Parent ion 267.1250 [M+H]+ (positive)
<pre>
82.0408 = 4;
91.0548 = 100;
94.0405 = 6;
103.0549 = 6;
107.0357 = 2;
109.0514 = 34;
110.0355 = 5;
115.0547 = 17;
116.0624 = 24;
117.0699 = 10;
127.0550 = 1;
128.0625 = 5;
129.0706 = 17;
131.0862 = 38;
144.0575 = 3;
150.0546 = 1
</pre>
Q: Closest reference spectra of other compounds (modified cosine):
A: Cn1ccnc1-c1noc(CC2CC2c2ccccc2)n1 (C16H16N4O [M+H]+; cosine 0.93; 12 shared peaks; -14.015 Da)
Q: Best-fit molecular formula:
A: C15H14N4O
Q: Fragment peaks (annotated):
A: 131.0862 C10H11+; 116.0624 C9H8+; 115.0547 C9H7+; 109.0514 C4H5N4+; 91.0548 C7H7+
Q: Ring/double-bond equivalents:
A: 11
Q: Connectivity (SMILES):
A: c1ccc(C2CC2Cc2nc(-c3ncc[nH]3)no2)cc1
Q: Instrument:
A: Bruker timsTOF Pro 2
Q: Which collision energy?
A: 40 eV
